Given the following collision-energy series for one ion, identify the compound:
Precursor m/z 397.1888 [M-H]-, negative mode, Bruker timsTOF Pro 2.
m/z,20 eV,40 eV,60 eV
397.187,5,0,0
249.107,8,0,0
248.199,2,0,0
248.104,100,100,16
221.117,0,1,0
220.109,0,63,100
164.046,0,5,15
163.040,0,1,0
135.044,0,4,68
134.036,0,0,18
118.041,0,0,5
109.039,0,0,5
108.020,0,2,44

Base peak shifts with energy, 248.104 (C12H14N3O3-) first, then 220.109 (C11H14N3O2-) at the top of the ramp.
FRAGMENTS	248.104 C12H14N3O3-, 220.109 C11H14N3O2-, 164.046 C7H6N3O2-, 134.036 C6H4N3O-, 108.020 C4H2N3O-
FORMULA	C21H26N4O4
NAME	1-(2-methoxy-5-methylphenyl)-5-oxo-N-{1-[(oxolan-2-yl)methyl]-1H-pyrazol-4-yl}pyrrolidine-3-carboxamide
SMILES	COc1ccc(C)cc1N1CC(C(=O)Nc2cnn(CC3CCCO3)c2)CC1=O
